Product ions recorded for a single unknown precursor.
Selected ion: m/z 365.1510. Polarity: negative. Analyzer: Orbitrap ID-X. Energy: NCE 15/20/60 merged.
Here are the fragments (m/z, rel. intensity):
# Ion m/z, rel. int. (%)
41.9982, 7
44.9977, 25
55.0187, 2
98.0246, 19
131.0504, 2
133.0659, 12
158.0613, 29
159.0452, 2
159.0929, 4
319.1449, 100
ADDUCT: [M+HCOO]-
FORMULA: C20H20N2O2
GROUPS: amide, ketone, benzene ring, indole
NAME: N-[2-(1H-indol-3-yl)ethyl]-4-oxo-4-phenylbutanamide
SMILES: O=C(CCC(=O)c1ccccc1)NCCc1c[nH]c2ccccc12
